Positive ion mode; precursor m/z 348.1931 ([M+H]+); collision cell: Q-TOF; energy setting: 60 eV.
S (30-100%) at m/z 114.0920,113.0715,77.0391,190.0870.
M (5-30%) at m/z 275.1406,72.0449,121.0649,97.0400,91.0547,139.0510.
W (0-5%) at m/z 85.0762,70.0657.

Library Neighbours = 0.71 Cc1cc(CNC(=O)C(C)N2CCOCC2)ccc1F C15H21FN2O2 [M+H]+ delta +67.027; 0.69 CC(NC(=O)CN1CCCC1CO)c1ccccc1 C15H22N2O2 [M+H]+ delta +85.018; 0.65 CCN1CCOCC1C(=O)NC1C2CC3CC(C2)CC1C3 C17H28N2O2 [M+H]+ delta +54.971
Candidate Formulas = C18H25N3O4 (+3.8 ppm), C23H25NO2 (-7.8 ppm), C14H27FN5O2P (-8.1 ppm), C11H22FN9O3 (+8.2 ppm); 36 CHNOPSFCl formulas within 10 ppm
Formula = C18H25N3O4
Fragments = 275.1406 C15H19N2O3+, 190.0870 C11H12NO2+, 121.0649 C8H9O+, 114.0920 C6H12NO+, 113.0715 C5H9N2O+, 97.0400 C4H5N2O+, 77.0391 C6H5+, 72.0449 C3H6NO+
Smiles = CCNC(=O)CCCC(=O)N1CCN(C(=O)Oc2ccccc2)CC1
